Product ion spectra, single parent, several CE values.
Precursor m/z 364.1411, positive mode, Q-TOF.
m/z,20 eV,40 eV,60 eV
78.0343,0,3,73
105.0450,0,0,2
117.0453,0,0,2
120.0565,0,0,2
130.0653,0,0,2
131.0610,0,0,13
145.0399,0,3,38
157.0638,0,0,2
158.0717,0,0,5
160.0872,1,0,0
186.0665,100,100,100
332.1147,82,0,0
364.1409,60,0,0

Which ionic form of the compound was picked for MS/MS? [M+H]+. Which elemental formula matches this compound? C19H17N5O3. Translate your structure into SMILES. COCc1nc2cc(NC(=O)c3cnn(-c4ccccn4)c3C)ccc2o1.
